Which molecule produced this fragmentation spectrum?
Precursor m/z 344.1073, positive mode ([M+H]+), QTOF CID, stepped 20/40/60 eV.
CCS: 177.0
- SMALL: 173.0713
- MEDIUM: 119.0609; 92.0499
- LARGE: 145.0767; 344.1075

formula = C17H17N3O3S
smiles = Cc1cccn2cc(CC(=O)Nc3ccccc3S(C)(=O)=O)nc12
